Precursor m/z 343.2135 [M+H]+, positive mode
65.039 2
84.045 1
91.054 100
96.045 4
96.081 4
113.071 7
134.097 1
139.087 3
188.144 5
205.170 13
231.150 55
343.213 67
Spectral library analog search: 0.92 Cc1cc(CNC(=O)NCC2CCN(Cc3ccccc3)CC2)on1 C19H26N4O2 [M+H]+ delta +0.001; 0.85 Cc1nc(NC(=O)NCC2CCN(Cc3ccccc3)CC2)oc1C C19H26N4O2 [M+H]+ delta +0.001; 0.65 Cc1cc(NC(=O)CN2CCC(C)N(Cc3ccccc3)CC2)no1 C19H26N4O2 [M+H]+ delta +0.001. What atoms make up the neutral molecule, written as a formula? C19H26N4O2. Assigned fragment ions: 231.150 C14H19N2O+, 205.170 C13H21N2+, 91.054 C7H7+. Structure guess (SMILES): c1(C)cc(CNC(=O)NCC2CCCN(Cc3ccccc3)C2)no1. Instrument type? Bruker timsTOF Pro 2. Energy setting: 20/40/60 eV combined. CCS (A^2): 178.7.
